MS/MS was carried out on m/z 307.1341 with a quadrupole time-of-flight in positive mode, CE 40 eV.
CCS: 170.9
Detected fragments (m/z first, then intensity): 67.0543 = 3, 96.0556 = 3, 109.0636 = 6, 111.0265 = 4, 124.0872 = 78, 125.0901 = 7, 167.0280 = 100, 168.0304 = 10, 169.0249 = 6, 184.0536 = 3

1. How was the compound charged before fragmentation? [M+H]+
2. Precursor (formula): C13H19N6OS+
3. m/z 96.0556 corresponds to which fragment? C4H6N3+
4. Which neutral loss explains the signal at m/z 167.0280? C6H12N4
5. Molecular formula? C13H18N6OS
6. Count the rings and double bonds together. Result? 8
7. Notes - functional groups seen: amide, thioether
8. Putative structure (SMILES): CCc1n[nH]c(C(C)Sc2nnc(C)c(C)c2C(N)=O)n1
